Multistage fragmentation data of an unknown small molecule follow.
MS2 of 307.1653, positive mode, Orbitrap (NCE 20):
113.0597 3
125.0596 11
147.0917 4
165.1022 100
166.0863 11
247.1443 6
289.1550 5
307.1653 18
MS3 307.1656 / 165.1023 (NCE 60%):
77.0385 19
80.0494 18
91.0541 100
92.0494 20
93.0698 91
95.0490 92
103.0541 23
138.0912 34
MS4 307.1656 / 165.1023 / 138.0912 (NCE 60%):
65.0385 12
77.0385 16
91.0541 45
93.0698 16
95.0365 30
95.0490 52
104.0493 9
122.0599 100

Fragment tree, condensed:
C16H23N2O4+, minus C7H10O3 gives C9H13N2O+, minus CHN gives C8H12NO+
{"adduct": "[M+H]+", "formula": "C16H22N2O4", "smiles": "c1cc(C(C)C)cnc1C(=O)NC1(CC(=O)O)CCOCC1"}
